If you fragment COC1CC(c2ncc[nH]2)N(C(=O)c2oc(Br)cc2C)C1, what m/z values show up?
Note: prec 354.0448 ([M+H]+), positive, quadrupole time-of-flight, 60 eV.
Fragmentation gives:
186.9394 100
119.0608 81
130.9495 51
78.0343 17
95.0607 8
118.9501 3
92.0506 2
108.0210 2
93.0576 2
121.0522 2
Ion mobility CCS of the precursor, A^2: 174.0
